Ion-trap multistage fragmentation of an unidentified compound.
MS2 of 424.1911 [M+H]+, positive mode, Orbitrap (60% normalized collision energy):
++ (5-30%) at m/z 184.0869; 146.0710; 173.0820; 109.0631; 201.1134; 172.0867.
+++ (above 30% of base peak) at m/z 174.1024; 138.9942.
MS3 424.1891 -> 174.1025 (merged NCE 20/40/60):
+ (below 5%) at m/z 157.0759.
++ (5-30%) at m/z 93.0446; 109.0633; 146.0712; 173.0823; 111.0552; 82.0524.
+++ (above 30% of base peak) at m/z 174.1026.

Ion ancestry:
C23H27ClN5O+ -(C13H15ClN2O)-> C10H12N3+
1. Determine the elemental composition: C23H26ClN5O
2. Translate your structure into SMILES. O=C(c1ccccc1Cl)N1CCC2(CC1)Nc1cccnc1N=C2NC1CCCC1
3. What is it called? 1-(2-CHLOROBENZOYL)-N-CYCLOPENTYL-1'H-SPIRO[PIPERIDINE-4,2'-PYRIDO[2,3-B]PYRAZIN]-3'-AMINE
